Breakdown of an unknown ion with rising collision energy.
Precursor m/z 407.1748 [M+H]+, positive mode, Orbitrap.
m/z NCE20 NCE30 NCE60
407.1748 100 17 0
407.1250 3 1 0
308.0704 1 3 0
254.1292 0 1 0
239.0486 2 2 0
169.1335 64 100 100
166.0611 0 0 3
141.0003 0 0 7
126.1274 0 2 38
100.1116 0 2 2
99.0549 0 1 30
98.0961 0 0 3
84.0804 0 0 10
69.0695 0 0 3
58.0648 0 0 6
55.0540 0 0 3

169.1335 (C9H17N2O+) becomes the base peak at high energy, while 407.1748 (C19H27N4O4S+) holds that role at low energy.
Question: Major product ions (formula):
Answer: 169.1335 C9H17N2O+, 126.1274 C8H16N+, 99.0549 C4H7N2O+
Question: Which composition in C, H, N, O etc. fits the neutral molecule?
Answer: C19H26N4O4S
Question: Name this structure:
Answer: 3-[2-(BENZENESULFONYL)ETHYL]-N-[2-(4-METHYLPIPERIDIN-1-YL)ETHYL]-1,2,4-OXADIAZOLE-5-CARBOXAMIDE
Question: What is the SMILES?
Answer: CC1CCN(CCNC(=O)c2nc(CCS(=O)(=O)c3ccccc3)no2)CC1
